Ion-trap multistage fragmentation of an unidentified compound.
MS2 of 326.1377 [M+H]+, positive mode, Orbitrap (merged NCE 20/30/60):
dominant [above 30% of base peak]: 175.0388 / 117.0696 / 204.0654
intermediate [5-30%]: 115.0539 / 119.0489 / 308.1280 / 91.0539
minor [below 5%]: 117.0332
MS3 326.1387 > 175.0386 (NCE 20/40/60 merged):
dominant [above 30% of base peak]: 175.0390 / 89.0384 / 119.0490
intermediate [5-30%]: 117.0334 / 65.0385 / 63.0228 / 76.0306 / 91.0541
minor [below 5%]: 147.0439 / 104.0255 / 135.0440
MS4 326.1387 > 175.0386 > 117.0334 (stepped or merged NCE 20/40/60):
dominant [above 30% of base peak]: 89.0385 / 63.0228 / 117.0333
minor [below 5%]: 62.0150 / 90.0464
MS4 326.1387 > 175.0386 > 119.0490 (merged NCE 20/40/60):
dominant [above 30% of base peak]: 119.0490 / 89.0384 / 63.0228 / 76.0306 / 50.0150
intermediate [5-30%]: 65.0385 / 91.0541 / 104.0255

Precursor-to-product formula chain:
C19H20NO4+ -(C9H13NO)-> C10H7O3+ -(C2H2O2)-> C8H5O+
C19H20NO4+ -(C9H13NO)-> C10H7O3+ -(C2O2)-> C8H7O+
- Molecular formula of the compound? C19H19NO4
- SMILES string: COc1cccc2cc(C(=O)NCCC(O)c3ccccc3)oc12
